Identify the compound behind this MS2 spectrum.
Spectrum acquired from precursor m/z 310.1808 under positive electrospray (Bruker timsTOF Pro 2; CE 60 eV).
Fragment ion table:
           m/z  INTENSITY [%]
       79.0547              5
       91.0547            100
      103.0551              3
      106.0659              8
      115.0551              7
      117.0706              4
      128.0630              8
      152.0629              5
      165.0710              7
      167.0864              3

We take [M+H]+, so the intact neutral weighs 310.1808 - 1.0073 = 309.1735 Da.
There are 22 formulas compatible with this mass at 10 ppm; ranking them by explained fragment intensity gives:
C20H23NO2 +2.1 ppm, 100%
C13H20FN7O +7.1 ppm, 93%
C15H21F2N5 -9.6 ppm, 93%
C13H23N7S -0.1 ppm, 90%
C20H23NO2 (+2.1 ppm, RDBE 10) gives the best fit to the product ions.
Explaining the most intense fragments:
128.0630 C10H8+, loss of C10H16NO2
115.0551 C9H7+, loss of C11H17NO2
106.0659 C7H8N+, loss of C13H16O2
91.0547 C7H7+, loss of C13H17NO2; benzyl/tropylium
79.0547 C6H7+, loss of C14H17NO2
Bond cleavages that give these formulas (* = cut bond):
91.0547 *C(*)c1ccccc1
On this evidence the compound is 2-methoxy-2-phenyl-N-[(1-phenylcyclobutyl)methyl]acetamide (C20H23NO2), SMILES COC(C(=O)NCC1(c2ccccc2)CCC1)c1ccccc1.
